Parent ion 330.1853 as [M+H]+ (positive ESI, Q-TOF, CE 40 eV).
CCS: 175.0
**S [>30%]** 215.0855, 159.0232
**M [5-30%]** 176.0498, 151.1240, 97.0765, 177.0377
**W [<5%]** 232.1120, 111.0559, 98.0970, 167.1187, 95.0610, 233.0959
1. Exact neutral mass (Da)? 329.1773
2. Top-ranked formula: C15H27N3O3S
3. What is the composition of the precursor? C15H28N3O3S+
4. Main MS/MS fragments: 215.0855 C9H15N2O2S+, 151.1240 C9H15N2+, 97.0765 C5H9N2+
5. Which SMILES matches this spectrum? Cc1nn(CC(C)C)c(C)c1S(=O)(=O)NC(C)C1CCOC1
